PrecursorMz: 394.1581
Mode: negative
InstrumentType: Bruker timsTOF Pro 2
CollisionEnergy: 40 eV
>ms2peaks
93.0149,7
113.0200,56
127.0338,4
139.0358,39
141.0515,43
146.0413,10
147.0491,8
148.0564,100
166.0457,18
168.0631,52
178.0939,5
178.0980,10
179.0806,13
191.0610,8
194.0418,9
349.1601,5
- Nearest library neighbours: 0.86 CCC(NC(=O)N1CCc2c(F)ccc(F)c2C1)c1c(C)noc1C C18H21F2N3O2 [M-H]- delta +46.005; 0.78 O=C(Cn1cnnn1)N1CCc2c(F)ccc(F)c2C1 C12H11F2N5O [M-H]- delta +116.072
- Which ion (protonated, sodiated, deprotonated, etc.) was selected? [M+HCOO]-
- Candidate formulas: C18H21F2N3O2 (-0.8 ppm), C12H23F4N3O4 (-7.4 ppm), C10H22F3N5O5 (+7.4 ppm), C20H28ClNS (-9.2 ppm), C14H27ClF3NO3 (-9.3 ppm); 50 CHNOPSFCl formulas within 10 ppm
- Write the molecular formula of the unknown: C18H21F2N3O2
- What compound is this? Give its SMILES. Cc1noc(C)c1CC(C)NC(=O)N1CCc2c(F)ccc(F)c2C1
